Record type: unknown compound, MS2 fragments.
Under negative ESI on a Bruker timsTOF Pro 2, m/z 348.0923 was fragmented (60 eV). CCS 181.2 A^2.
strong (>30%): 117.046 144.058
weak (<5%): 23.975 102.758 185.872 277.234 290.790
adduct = [M-H]-
formula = C18H15N5OS
rdbe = 14
groups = amide, nitrile, thioether, benzene ring
smiles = N#Cc1ccccc1NC(=O)CCSc1nncn1-c1ccccc1
